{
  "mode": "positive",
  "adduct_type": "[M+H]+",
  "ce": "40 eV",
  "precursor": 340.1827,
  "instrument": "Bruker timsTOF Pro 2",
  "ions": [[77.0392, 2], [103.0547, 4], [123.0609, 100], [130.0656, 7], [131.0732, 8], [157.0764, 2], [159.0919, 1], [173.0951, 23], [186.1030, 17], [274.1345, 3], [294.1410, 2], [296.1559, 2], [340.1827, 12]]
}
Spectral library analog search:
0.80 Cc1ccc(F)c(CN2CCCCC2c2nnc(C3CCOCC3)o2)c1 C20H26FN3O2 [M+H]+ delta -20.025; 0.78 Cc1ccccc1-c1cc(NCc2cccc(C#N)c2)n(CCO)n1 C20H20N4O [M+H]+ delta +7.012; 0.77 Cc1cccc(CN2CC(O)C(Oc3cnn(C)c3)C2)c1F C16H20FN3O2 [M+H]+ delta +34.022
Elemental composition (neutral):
C20H22FN3O
Proposed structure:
Cc1ccccc1-c1cc(NCc2cccc(C)c2F)n(CCO)n1
Chemical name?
2-(5-{[(2-fluoro-3-methylphenyl)methyl]amino}-3-(2-methylphenyl)-1H-pyrazol-1-yl)ethan-1-ol
